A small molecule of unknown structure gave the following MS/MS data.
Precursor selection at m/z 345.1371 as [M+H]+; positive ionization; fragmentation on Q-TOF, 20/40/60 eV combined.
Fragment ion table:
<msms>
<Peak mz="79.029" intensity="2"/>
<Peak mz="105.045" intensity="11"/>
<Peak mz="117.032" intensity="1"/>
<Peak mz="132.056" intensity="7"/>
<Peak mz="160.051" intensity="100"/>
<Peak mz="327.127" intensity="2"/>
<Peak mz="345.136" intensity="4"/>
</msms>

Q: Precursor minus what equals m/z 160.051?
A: C9H12FNO2
Q: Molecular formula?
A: C17H17FN4O3
Q: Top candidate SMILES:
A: Cc1nn2cccnc2c1C(=O)NCC(O)COc1cccc(F)c1
